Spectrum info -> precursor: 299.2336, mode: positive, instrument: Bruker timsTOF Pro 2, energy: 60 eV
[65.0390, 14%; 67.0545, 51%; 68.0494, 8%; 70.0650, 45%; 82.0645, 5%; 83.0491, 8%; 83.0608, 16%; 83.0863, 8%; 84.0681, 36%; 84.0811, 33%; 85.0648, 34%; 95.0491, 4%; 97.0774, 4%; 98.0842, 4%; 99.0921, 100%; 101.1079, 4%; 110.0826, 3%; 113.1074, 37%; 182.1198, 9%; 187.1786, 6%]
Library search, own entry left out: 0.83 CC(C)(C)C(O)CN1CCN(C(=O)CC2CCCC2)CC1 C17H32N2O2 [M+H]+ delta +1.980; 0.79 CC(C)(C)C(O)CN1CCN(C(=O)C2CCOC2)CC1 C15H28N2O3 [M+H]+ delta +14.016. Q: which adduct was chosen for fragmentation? [M+H]+. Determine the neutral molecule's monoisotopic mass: 298.2256. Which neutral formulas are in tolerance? C16H30N2O3 (+2.3 ppm), C14H27FN6 (-6.0 ppm), C16H30F4 (-6.8 ppm), C9H27FN8O2 (+7.5 ppm), C11H28F2N6O (-9.9 ppm). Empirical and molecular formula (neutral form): C16H30N2O3. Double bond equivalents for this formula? 3. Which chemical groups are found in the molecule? amide; alcohol; tertiary amine; piperazine. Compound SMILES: O=C(C1CCOCC1)N1CCN(CC(O)C(C)(C)C)CC1. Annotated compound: 3,3-dimethyl-1-[4-(oxane-4-carbonyl)piperazin-1-yl]butan-2-ol.
